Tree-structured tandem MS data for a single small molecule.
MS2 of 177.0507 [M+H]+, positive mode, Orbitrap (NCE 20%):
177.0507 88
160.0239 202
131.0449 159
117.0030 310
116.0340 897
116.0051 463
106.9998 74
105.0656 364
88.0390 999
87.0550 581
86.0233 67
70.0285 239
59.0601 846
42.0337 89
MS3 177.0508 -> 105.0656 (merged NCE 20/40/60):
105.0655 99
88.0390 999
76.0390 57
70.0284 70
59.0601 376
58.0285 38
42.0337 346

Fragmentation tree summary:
C5H9N2O5+ -(C2O3)-> C3H9N2O2+
1. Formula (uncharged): C5H8N2O5
2. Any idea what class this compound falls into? Organic acids and derivatives > Carboxylic acids and derivatives > Amino acids, peptides, and analogues
3. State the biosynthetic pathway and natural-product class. Amino acids and Peptides; Small peptides
4. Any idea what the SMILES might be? C(=O)(NCC(N)C(=O)O)C(=O)O
5. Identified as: Dencichin
6. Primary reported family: Fabaceae
